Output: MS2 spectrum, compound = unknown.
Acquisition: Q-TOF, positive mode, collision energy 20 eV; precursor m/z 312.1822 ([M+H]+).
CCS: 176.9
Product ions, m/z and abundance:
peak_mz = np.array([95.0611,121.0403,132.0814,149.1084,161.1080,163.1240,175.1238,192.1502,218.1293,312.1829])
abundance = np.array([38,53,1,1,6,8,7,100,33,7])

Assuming [M+H]+, what neutral mass results? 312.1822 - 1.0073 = 311.1749 Da.
Considering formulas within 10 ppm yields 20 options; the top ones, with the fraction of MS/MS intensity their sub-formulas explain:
C17H21N5O +1.0 ppm, 100%
C14H22FN5O2 -2.7 ppm, 100%
C15H26N3O2P -4.3 ppm, 100%
Tied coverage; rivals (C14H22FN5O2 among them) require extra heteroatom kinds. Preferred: C17H21N5O, +1.0 ppm, RDBE 10.
Explaining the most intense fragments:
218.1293 C12H16N3O+, loss of C5H6N2
192.1502 C11H18N3+, loss of C6H4N2O
175.1238 C11H15N2+, loss of C6H7N3O
163.1240 C10H15N2+, loss of C7H7N3O
161.1080 C10H13N2+, loss of C7H9N3O
121.0403 C6H5N2O+, loss of C11H17N3
95.0611 C5H7N2+, loss of C12H15N3O
Formula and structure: C17H21N5O; N(CC1CCN(C)C1c1cccnc1)C(=O)Nc1ccncc1
